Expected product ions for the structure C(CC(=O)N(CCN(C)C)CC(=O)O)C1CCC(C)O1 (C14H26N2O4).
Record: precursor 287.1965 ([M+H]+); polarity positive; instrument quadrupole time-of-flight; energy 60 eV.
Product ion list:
(79.0552,65) "C6H7+"
(81.0345,48) "C5H5O+"
(81.0709,89) "C6H9+"
(95.0864,64) "C7H11+"
(124.0764,41) "C7H10NO+"
(154.0508,64) "C7H8NO3+"
(156.0665,100) "C7H10NO3+"
(182.0817,69) "C9H12NO3+"
